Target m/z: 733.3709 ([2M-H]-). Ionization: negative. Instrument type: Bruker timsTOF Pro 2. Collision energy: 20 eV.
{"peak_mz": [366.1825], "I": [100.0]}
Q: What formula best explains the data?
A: C21H25N3O3
Q: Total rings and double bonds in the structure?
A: 11
